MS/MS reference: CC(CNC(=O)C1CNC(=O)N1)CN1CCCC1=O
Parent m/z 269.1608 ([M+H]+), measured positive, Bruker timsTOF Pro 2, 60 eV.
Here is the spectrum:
abundant (> 30 %): m/z 70.066 85.040 98.061
less abundant (5–30 %): m/z 69.034 86.061 101.035 140.107
low abundance (≤ 5 %): m/z 113.035
Ion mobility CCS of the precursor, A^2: 157.8
